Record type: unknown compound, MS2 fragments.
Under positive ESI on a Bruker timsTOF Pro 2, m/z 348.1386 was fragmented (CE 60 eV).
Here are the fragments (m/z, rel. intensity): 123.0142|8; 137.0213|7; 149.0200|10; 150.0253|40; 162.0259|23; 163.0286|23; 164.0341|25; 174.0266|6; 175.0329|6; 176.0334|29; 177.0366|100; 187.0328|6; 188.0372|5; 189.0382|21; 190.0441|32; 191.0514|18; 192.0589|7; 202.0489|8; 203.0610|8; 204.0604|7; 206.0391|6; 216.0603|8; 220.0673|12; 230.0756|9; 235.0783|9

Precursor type [M+H]+; M(neutral) = 348.1386 - 1.0073 = 347.1313 Da.
Accurate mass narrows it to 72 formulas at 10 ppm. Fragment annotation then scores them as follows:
C10H27ClN5O2PS +0.5 ppm, 67%
C17H21N3O3S +2.8 ppm, 70%
C15H18FN7S -4.4 ppm, 60%
C12H22ClN7OS +5.2 ppm, 67%
Best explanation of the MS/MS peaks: C17H21N3O3S (+2.8 ppm, RDBE 9).
So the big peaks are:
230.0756 C12H12N3S+, loss of C5H10O3
220.0673 C11H12N2OS+, loss of C6H10NO2
190.0441 C9H8N3S+, loss of C8H14O3
162.0259 C8H6N2S+, loss of C9H16NO3
150.0253 C7H6N2S+, loss of C10H16NO3
Here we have methyl 2-cyclopropyl-2-{[2-(morpholin-4-yl)-1,3-benzothiazol-6-yl]amino}acetate, C17H21N3O3S, whose SMILES is COC(=O)C(Nc1ccc2nc(N3CCOCC3)sc2c1)C1CC1.
